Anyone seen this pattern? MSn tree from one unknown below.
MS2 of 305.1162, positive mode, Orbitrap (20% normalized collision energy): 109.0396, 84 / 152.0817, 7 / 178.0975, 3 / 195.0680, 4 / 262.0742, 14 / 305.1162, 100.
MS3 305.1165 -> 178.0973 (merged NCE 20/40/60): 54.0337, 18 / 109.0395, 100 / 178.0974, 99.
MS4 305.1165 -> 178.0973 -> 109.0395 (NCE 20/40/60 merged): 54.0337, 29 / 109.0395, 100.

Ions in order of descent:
C15H18ClN4O+ -(C6H6ClN)-> C9H12N3O+ -(C4H7N)-> C5H5N2O+
Adduct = [M+H]+
Formula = C15H17ClN4O
Smiles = Cn1nccc1C(=O)N1CCN(c2ccc(Cl)cc2)CC1
